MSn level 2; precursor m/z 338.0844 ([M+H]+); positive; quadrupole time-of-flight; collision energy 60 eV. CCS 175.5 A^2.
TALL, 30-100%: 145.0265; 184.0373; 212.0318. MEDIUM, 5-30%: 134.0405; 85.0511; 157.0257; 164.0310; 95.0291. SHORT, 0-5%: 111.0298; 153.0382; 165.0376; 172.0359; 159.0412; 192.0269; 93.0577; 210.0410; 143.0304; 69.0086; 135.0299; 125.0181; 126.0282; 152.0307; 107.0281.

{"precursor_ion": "C14H11F3N5O2+", "fragments": "212.0318 C10H5F3NO+; 184.0373 C9H5F3N+; 145.0265 C7H4F3+; 111.0298 C3H3N4O+; 85.0511 C2H5N4+", "formula": "C14H10F3N5O2", "rdbe": "11", "groups": "amide; benzene ring; trifluoromethyl", "smiles": "Cc1onc(-c2ccc(C(F)(F)F)cc2)c1C(=O)Nc1nnc[nH]1"}
